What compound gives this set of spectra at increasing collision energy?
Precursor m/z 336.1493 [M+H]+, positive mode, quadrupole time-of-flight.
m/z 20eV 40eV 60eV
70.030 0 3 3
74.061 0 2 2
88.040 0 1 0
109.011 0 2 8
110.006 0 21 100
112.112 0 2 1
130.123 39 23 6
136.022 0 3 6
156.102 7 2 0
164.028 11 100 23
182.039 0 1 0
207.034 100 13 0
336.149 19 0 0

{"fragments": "207.034 C8H7N4OS+; 164.028 C7H6N3S+; 130.123 C7H16NO+", "formula": "C15H21N5O2S", "smiles": "CCCC1CN(C(=O)NCc2nc(-c3cccs3)n[nH]2)CCO1", "name": "2-propyl-N-{[3-(thiophen-2-yl)-1H-1,2,4-triazol-5-yl]methyl}morpholine-4-carboxamide"}
